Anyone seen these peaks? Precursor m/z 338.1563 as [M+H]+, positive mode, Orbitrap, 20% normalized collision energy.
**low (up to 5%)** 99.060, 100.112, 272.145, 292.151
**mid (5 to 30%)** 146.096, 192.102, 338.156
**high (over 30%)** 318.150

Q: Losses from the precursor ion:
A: FH (hydrogen fluoride) to 318.150
Q: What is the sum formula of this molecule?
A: C18H21F2NO3
Q: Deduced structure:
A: O=C(C1CCC(F)(F)CC1)N1CCC(C(=O)O)(c2ccccc2)C1
